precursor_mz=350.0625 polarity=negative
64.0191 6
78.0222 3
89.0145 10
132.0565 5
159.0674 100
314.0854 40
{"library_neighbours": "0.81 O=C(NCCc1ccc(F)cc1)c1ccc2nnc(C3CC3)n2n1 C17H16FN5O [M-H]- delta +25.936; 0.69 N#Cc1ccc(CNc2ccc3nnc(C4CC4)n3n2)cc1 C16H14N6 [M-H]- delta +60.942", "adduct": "[M+Cl]-", "neutral_mass": "315.0932", "formula": "C15H11F2N5O", "fragments": "314.0854 C15H10F2N5O-; 159.0674 C8H7N4-", "smiles": "N(C(=O)c1ccc2nnc(C3CC3)n2n1)c1ccc(F)c(F)c1", "instrument": "Orbitrap ID-X, MSn scans merged into one pseudo-MS2", "collision_energy": "merged NCE 15/20/40/60"}
